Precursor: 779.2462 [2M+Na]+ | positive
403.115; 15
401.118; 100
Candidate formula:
C18H23ClN4OS
Total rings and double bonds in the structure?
9
Instrument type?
Bruker timsTOF Pro 2
CE:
20 eV
CCS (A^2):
265.9
